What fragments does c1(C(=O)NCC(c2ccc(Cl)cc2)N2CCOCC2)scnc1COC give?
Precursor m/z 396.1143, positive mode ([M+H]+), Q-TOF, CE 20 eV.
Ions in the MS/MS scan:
[
125.0155=8
156.0119=21
277.0202=34
309.0466=100
396.1154=34
]
